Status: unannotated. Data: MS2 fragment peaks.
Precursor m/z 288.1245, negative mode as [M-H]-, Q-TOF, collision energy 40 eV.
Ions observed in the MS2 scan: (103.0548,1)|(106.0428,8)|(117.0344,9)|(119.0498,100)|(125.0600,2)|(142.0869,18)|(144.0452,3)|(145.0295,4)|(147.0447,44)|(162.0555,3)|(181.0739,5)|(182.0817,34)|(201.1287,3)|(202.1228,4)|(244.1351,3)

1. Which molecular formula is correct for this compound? C16H19NO4
2. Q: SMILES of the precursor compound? C1(NC(=O)C2Cc3ccccc3O2)(C(=O)O)CCCCC1
